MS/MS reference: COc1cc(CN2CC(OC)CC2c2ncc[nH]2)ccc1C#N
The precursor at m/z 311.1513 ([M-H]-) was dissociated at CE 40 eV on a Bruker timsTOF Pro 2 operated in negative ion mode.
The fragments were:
>30%:
117.0220, 131.0381, 143.0253 [C8H3N2O-], 183.0565 [C11H7N2O-], 184.0644 [C11H8N2O-]
5-30%:
117.0461 [C7H5N2-], 119.0617 [C7H7N2-], 132.0449 [C8H6NO-], 156.0320 [C9H4N2O-], 156.0446 [C10H6NO-], 157.0406 [C9H5N2O-], 157.0532, 169.0403, 182.0486 [C11H6N2O-], 197.0711 [C12H9N2O-], 199.0877 [C12H11N2O-]
